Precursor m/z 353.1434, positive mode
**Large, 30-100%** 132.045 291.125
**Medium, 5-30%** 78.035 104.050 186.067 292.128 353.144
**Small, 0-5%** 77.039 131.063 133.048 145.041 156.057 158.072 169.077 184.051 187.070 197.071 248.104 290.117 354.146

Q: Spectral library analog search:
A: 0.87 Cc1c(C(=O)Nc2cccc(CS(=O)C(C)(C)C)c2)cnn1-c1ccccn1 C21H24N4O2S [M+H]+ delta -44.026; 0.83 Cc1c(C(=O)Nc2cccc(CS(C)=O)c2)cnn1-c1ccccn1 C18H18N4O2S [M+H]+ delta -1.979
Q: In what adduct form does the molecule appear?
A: [M+H]+
Q: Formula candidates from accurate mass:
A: C19H20N4OS (+1.0 ppm), C11H24N6O3S2 (+2.8 ppm), C14H15F3N8 (-3.0 ppm), C19H17FN4O2 (+7.3 ppm), C15H22F2O7 (+7.8 ppm); 78 CHNOPSFCl formulas within 10 ppm
Q: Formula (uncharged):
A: C19H20N4OS
Q: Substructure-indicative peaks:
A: 77.039 = phenyl
Q: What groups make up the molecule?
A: amide, thioether, benzene ring, pyridine, pyrazole
Q: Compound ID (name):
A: N-{3-[(ethylsulfanyl)methyl]phenyl}-5-methyl-1-(pyridin-2-yl)-1H-pyrazole-4-carboxamide
Q: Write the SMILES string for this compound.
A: O=C(Nc1cccc(CSCC)c1)c1cnn(-c2ccccn2)c1C
Q: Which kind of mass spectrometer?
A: Bruker timsTOF Pro 2
Q: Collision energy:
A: 20/40/60 eV combined
Q: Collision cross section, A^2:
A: 181.3
